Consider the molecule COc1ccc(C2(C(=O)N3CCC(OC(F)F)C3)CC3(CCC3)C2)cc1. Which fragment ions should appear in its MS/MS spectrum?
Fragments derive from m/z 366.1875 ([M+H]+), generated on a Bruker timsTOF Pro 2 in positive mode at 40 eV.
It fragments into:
121.0653	73	C8H9O+
133.0651	74	C9H9O+
144.0577	20
159.0808	100	C11H11O+
173.0968	23
187.1126	38
201.1283	28
270.1312	28	C14H18F2NO2+
CCS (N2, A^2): 185.0
